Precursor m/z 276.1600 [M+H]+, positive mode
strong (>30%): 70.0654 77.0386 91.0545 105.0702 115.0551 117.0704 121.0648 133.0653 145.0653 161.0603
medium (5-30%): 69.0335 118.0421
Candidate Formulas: C9H21N7OS (-0.4 ppm), C16H21NO3 (+2.1 ppm), C11H22ClN5O (+5.2 ppm), C11H21F4NO2 (+6.8 ppm); 9 CHNOPSFCl formulas within 10 ppm
Formula: C16H21NO3
Fragments: 161.0603 C10H9O2+; 91.0545 C7H7+; 70.0654 C4H8N+
Smiles: COc1ccc(OC)c(C2CCCN2C(=O)C2CC2)c1
Instrument: Bruker timsTOF Pro 2
Collision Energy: 60 eV
Ccs: 162.1
